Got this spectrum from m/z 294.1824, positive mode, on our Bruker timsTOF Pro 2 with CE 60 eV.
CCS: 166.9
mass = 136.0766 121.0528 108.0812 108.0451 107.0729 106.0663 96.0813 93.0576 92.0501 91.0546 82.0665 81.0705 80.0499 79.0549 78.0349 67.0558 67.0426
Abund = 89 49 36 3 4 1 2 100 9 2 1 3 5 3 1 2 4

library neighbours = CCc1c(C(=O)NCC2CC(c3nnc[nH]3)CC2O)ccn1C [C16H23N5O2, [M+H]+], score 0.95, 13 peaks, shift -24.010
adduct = [M+H]+
neutral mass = 293.1739
formula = C15H23N3O3
precursor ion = C15H24N3O3+
fragments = 136.0766 C8H10NO+; 121.0528 C7H7NO+; 108.0812 C7H10N+; 93.0576 C6H7N+; 92.0501 C6H6N+
groups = amide; alcohol; piperidine
smiles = CCc1c(C(=O)N2CCCC(O)(CC(N)=O)C2)ccn1C
name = 2-[1-(2-ethyl-1-methyl-1H-pyrrole-3-carbonyl)-3-hydroxypiperidin-3-yl]acetamide
